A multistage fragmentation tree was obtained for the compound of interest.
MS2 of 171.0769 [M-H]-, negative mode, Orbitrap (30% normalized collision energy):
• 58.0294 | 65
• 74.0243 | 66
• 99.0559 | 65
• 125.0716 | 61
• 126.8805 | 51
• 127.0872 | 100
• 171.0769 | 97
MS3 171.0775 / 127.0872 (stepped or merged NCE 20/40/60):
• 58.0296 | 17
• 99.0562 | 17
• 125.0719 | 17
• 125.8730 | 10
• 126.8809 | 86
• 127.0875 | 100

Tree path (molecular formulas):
C7H11N2O3-, minus CO2 gives C6H11N2O-
{"formula": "C7H12N2O3", "np_class": "Amino acids and Peptides > Small peptides > Dipeptides", "smiles": "O=C(O)CNC(=O)C1CCCN1", "name": "H-pro-gly-oh", "reported_from": "Homo sapiens"}
